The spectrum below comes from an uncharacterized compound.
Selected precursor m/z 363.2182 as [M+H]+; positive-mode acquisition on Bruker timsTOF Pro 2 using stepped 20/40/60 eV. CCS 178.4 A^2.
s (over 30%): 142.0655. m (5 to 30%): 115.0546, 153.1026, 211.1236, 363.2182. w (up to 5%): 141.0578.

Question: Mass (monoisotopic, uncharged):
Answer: 362.2107
Question: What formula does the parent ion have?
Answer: C22H27N4O+
Question: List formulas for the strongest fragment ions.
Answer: 211.1236 C14H15N2+, 153.1026 C8H13N2O+, 142.0655 C10H8N+, 141.0578 C10H7N+
Question: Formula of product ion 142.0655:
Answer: C10H8N+
Question: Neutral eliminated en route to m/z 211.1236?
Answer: C8H12N2O
Question: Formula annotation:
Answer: C22H26N4O
Question: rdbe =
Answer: 12
Question: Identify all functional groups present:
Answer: tertiary amine; benzene ring; pyridine; pyrrolidine
Question: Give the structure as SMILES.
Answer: CN(C)Cc1cc(OC2CCN(Cc3cccc4cnccc34)C2)ccn1
